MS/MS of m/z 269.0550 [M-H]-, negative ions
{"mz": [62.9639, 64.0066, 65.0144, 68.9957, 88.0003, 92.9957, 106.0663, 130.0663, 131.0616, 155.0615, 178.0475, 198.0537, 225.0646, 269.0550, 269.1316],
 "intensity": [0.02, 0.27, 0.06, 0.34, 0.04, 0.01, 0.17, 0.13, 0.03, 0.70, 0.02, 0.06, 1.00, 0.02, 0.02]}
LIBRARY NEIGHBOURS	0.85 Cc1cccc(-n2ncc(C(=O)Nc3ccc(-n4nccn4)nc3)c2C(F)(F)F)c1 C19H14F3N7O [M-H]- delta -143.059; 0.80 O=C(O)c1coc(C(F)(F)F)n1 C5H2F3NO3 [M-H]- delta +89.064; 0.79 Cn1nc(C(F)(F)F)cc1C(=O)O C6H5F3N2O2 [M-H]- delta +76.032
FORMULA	C12H9F3N2O2
FRAGMENTS	225.0646 C11H8F3N2-, 155.0615 C10H7N2-, 68.9957 CF3-
SMILES	Cc1cccc(-n2ncc(C(=O)O)c2C(F)(F)F)c1
NAME	1-(3-methylphenyl)-5-(trifluoromethyl)-1H-pyrazole-4-carboxylic acid
INSTRUMENT	Orbitrap ID-X, MSn scans merged into one pseudo-MS2
COLLISION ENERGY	NCE 15/20/40/60 merged
